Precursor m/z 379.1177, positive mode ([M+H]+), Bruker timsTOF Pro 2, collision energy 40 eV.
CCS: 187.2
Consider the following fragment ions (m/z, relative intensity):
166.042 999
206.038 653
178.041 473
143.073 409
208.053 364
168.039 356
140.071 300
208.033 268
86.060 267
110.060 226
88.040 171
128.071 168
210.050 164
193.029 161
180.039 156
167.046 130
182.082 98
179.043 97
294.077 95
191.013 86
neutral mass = 378.1095
precursor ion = C17H20ClN4O4+
formula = C17H19ClN4O4
groups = carboxylic acid; amide; benzene ring; morpholine; aryl chloride
smiles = CCc1c(C(=O)N2CCOC(CC(=O)O)C2)nnn1-c1cccc(Cl)c1
